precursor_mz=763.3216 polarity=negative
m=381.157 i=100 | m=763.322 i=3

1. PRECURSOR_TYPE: [2M-H]-
2. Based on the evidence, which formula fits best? C20H22N4O4
3. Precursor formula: C40H43N8O8-
4. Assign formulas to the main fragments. 381.157 C20H21N4O4-
5. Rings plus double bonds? 12
6. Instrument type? Bruker timsTOF Pro 2
7. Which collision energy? 20 eV
8. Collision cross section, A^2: 259.1
